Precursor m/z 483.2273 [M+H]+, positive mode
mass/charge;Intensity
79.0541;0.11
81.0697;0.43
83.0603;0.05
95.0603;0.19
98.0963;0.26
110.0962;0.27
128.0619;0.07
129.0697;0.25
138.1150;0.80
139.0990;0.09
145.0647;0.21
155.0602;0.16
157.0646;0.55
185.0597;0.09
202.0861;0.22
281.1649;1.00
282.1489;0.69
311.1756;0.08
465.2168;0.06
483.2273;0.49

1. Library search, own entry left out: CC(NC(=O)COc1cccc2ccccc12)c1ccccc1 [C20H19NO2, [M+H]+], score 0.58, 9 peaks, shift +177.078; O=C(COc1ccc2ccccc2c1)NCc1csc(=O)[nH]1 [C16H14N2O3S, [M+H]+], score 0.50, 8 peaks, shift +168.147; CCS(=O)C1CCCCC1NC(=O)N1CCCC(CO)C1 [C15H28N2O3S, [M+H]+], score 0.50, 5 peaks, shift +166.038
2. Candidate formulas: C30H30N2O4 (-1.1 ppm), C22H37ClF6S (-1.8 ppm), C15H31F5N8O2S (-2.2 ppm), C23H35FN4O2S2 (+3.1 ppm), C27H31FN2O5 (-3.5 ppm); 118 CHNOPSFCl formulas within 5 ppm
3. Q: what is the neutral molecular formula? C30H30N2O4
4. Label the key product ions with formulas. 282.1489 C18H20NO2+; 281.1649 C18H21N2O+; 138.1150 C8H14N2+
5. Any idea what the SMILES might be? O=C(COc1ccc2ccccc2c1)NC1CCCCC1NC(=O)COc1ccc2ccccc2c1
6. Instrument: Orbitrap ID-X, MSn scans merged into one pseudo-MS2
7. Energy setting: NCE 20/30/40/60 merged
